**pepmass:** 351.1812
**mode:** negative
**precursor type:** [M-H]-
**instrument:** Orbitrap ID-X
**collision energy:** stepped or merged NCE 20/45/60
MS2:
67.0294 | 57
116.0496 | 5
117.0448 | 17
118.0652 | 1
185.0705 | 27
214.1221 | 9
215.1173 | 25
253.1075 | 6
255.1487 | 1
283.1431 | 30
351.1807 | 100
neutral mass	352.1899
formula	C20H24N4O2
precursor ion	C20H23N4O2-
name	3,3-DIMETHYL-N-(4-{5-METHYL-4-[(1H-PYRAZOL-1-YL)METHYL]-1,3-OXAZOL-2-YL}PHENYL)BUTANAMIDE
smiles	Cc1oc(-c2ccc(NC(=O)CC(C)(C)C)cc2)nc1Cn1cccn1
